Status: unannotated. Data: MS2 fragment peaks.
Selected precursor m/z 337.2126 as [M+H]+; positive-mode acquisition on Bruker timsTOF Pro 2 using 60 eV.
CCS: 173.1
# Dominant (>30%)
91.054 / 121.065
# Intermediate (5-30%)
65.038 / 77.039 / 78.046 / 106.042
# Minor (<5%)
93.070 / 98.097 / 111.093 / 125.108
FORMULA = C18H28N2O4
SMILES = COc1cccc(COCC(=O)N2CC(C)N(CCO)C(C)C2)c1
